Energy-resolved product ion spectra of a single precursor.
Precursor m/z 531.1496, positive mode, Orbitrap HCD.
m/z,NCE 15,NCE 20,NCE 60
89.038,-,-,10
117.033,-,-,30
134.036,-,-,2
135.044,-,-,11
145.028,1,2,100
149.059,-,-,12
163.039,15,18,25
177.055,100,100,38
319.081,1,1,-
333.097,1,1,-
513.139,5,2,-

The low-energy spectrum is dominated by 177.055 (C10H9O3+), the high-energy spectrum by 145.028 (C9H5O2+).
Adduct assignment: [M+H]+
Base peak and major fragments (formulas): 177.055 C10H9O3+; 163.039 C9H7O3+; 149.059 C9H9O2+; 145.028 C9H5O2+; 135.044 C8H7O2+; 117.033 C8H5O+; 89.038 C7H5+
What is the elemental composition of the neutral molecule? C26H26O12
Which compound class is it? Organooxygen compounds
Translate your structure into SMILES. O=C(C=Cc1ccc(O)c(OC)c1)OC1CC(O)(C(=O)O)CC(O)C1OC(=O)C=Cc1ccc(O)c(O)c1
What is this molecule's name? 4-Caffeoyl-5-feruloylquinic acid
